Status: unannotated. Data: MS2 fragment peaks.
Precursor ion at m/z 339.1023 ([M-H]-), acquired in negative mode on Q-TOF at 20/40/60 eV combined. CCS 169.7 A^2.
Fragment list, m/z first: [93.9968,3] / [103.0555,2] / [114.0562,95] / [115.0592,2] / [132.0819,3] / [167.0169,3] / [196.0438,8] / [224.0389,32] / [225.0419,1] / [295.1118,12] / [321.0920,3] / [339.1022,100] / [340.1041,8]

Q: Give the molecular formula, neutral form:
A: C15H20N2O5S
Q: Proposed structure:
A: CNS(=O)(=O)c1ccc(CCC(=O)N2CCCC2C(=O)O)cc1
Q: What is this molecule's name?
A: (2R)-1-{3-[4-(methylsulfamoyl)phenyl]propanoyl}pyrrolidine-2-carboxylic acid
